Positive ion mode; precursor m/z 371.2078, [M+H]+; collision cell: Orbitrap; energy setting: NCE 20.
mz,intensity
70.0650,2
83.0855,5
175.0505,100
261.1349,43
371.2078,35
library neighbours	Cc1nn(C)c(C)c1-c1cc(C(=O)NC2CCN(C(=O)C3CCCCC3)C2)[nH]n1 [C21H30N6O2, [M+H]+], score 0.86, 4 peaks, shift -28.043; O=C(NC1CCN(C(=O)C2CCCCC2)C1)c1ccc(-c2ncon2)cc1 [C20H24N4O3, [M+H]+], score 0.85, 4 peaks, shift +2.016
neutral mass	370.2005
candidate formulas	C20H26N4O3 (+0.1 ppm), C19H34Cl2F2 (-0.1 ppm), C13H23FN10O2 (+4.3 ppm); 29 CHNOPSFCl formulas within 5 ppm
formula	C20H26N4O3
fragments	261.1349 C13H17N4O2+; 175.0505 C9H7N2O2+; 83.0855 C6H11+
smiles	C1C(NC(=O)c2ccc3[nH]c(=O)n(C)c3c2)CCN1C(=O)C1CCCCC1
